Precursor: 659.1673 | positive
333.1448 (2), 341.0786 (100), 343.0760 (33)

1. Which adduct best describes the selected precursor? [2M+Na]+
2. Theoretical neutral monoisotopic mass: 318.0884
3. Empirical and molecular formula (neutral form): C15H15ClN4O2
4. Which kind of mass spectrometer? Bruker timsTOF Pro 2
5. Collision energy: 20 eV
6. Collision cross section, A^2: 247.3
